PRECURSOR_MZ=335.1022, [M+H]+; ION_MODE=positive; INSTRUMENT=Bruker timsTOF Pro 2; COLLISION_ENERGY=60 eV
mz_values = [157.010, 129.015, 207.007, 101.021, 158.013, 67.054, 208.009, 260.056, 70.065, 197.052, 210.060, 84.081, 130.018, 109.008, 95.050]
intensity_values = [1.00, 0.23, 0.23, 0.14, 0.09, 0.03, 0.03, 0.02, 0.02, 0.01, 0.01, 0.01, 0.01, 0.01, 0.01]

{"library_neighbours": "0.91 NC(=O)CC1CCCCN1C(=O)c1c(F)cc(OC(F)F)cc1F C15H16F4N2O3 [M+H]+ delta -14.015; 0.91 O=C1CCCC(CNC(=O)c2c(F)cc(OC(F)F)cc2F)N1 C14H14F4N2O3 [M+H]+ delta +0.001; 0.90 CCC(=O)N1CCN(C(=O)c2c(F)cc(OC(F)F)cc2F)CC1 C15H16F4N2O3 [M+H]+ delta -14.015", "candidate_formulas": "C14H14F4N2O3 (+2.6 ppm), C13H25Cl2FO2S (+3.9 ppm), C15H24ClO2PS (+7.8 ppm); 93 CHNOPSFCl formulas within 10 ppm", "formula": "C14H14F4N2O3", "rdbe": "7", "smiles": "O=C1CCCC(CNC(=O)c2c(F)ccc(OC(F)F)c2F)N1"}
